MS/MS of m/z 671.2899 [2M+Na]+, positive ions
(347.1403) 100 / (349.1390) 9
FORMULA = C16H24N2O3S
RDBE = 6
INSTRUMENT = Bruker timsTOF Pro 2
COLLISION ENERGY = 40 eV
CCS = 261.8
